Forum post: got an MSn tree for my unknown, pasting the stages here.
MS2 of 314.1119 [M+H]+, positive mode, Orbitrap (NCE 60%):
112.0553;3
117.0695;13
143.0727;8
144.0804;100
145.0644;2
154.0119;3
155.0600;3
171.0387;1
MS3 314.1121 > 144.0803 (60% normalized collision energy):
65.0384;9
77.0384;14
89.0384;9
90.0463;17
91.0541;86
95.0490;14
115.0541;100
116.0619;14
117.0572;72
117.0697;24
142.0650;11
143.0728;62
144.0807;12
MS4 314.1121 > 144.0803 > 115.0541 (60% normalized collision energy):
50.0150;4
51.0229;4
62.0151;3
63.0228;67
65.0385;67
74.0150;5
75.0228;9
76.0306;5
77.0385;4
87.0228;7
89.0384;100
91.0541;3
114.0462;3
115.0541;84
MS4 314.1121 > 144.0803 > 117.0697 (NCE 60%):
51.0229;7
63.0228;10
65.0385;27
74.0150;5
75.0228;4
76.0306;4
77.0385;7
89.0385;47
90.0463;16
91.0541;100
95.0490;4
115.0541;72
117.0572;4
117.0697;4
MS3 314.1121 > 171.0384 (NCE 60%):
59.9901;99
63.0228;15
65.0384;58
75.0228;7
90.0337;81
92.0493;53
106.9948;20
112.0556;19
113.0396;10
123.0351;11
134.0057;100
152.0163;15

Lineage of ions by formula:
C17H17FN3S+ -(C7H7FN2S)-> C10H10N+ -(CH3N)-> C9H7+
C17H17FN3S+ -(C7H7FN2S)-> C10H10N+ -(CHN)-> C9H9+
C17H17FN3S+ -(C10H9N)-> C7H8FN2S+
Question: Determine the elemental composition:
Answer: C17H16FN3S
Question: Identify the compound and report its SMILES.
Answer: Fc1ccccc1NC(=S)NCCc1c[nH]c2ccccc12
Question: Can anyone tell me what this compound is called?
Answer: 1-(2-fluorophenyl)-3-[2-(1H-indol-3-yl)ethyl]thiourea
